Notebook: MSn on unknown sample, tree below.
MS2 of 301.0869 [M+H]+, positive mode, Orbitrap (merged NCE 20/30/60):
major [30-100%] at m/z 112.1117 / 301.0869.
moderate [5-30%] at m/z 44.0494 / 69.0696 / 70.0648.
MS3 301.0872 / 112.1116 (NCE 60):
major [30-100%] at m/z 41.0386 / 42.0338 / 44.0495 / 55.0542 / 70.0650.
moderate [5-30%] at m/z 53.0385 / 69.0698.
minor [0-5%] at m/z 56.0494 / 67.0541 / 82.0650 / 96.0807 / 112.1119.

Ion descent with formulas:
C14H19Cl2N2O+, minus C7H5Cl2NO gives C7H14N+
Top-ranked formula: C14H18Cl2N2O
Identify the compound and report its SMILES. c1(Cl)cc(Cl)cc(NC(=O)CN2CCC(C)CC2)c1
